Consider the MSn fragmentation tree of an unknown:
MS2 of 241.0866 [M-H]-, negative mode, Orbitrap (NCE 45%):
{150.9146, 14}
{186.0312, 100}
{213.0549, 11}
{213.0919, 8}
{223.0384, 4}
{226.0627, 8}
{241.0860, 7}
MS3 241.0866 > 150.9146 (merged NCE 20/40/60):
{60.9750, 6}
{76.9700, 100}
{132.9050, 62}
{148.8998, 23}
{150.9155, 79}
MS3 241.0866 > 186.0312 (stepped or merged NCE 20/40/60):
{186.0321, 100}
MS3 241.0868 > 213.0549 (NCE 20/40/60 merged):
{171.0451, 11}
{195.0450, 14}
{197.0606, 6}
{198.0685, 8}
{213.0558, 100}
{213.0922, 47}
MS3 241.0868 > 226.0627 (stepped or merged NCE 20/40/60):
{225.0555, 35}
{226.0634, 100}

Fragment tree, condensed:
C15H13O3- -(C4H7)-> C11H6O3-
C15H13O3- -(C2H4)-> C13H9O3-
C15H13O3- -(CH3)-> C14H10O3-
Question: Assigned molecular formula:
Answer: C15H14O3
Question: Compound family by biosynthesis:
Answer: Polyketides / Naphthalenes / Naphthoquinones
Question: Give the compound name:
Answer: lapachol
Question: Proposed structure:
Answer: CC(C)=CCC1=C(O)c2ccccc2C(=O)C1=O
